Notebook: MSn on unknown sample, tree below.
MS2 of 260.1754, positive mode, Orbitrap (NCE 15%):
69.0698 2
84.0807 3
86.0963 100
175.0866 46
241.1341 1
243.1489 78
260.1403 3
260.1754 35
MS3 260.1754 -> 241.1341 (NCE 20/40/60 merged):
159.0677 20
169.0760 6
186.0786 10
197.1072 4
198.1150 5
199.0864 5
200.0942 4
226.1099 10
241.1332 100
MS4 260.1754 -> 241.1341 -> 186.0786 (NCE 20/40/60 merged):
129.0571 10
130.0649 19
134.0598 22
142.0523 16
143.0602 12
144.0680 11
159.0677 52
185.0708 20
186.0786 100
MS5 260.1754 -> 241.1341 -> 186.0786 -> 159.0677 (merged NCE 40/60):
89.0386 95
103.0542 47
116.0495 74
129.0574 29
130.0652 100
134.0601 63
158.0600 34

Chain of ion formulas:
C15H22N3O+ -(H5N)-> C15H17N2O+ -(C4H7)-> C11H10N2O+ -(CHN)-> C10H9NO+
Q: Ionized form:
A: [M+H]+
Q: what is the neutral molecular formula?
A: C15H21N3O
Q: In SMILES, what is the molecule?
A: COc1cc(NC(C)CCCN)c2ncccc2c1
Q: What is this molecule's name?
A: Primaquine
